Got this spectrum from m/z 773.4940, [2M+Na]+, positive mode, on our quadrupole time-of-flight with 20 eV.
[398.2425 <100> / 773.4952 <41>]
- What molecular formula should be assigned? C21H33N3O3
- Assign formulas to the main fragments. 398.2425 C21H33N3NaO3+
